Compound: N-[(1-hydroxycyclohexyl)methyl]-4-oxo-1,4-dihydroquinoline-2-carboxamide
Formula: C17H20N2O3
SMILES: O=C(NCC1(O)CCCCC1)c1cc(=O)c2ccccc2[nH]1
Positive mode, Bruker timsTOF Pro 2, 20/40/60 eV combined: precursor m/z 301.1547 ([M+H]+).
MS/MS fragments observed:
**ABUNDANT [>30%]** 144.0453 [C9H6NO+], 189.0666 [C10H9N2O2+], 283.1444 [C17H19N2O2+]
**LESS ABUNDANT [5-30%]** 95.0863 [C7H11+], 116.0504 [C8H6N+], 89.0391, 172.0400 [C10H6NO2+], 67.0547 [C5H7+]
